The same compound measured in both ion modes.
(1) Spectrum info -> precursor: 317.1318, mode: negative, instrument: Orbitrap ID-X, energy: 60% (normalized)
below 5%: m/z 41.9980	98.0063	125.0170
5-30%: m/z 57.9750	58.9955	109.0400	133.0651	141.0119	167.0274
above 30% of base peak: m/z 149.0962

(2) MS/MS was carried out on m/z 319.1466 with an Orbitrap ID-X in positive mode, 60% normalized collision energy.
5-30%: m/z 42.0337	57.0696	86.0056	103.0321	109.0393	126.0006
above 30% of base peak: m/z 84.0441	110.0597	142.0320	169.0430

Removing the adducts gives 318.1391 from 317.1318 as [M-H]-; 318.1393 from 319.1466 as [M+H]+.
Formula	C17H22N2O2S
Fragments	from the [M+H]+ precursor, 169.0430 C7H9N2OS+; 126.0006 C5H4NOS+; 109.0393 C5H5N2O+; 57.0696 C4H9+
Smiles	Cc1cc(=O)nc(SCCOc2ccc(C(C)(C)C)cc2)[nH]1
